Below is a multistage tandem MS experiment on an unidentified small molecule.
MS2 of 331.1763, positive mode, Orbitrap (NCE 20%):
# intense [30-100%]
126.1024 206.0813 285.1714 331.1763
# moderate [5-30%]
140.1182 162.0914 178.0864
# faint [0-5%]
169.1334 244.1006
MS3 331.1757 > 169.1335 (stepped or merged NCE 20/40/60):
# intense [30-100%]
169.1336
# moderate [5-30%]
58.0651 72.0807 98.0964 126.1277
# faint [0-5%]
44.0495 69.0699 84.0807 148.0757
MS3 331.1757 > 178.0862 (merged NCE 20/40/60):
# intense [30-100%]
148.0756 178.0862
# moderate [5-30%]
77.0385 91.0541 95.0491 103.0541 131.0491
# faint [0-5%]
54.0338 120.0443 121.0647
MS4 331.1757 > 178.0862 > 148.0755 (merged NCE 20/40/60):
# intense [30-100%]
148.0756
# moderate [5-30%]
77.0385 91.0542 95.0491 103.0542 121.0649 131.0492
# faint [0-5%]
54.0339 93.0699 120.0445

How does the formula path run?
C17H23N4O3+ -(C7H11N3O)-> C10H12NO2+ -(CH2O)-> C9H10NO+
Adduct: [M+H]+
Formula: C17H22N4O3
Smiles: CC(C)Cn1ncnc1CN1CCOc2ccccc2C1C(=O)O
